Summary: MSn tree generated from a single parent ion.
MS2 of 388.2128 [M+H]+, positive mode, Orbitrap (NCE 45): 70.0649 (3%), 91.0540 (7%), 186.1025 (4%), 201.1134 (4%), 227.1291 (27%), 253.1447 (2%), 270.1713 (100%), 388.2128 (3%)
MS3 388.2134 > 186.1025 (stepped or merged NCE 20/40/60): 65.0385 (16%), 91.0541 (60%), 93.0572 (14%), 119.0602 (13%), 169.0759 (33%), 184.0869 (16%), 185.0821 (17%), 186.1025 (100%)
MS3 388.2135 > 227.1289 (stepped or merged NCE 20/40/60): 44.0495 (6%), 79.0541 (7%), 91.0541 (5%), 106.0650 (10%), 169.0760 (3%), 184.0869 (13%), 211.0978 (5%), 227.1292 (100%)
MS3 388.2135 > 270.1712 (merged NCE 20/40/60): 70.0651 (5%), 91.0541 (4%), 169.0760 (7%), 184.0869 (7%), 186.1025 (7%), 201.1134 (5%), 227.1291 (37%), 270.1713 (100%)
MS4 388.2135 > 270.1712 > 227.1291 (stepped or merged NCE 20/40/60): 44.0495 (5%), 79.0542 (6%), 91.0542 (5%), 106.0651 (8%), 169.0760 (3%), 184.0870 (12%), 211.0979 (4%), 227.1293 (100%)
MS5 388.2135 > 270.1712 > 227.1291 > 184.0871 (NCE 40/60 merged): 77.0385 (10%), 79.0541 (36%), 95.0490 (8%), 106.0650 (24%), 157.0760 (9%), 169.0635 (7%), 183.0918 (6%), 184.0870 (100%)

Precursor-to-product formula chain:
C23H26N5O+ -(C12H14N2O)-> C11H12N3+
C23H26N5O+ -(C10H11NO)-> C13H15N4+
C23H26N5O+ -(C8H6O)-> C15H20N5+ -(C2H5N)-> C13H15N4+ -(C2H5N)-> C11H10N3+
Formula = C23H25N5O
Smiles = Cc1ccc(Nc2ccc(N3CCN(C(=O)Cc4ccccc4)CC3)nn2)cc1
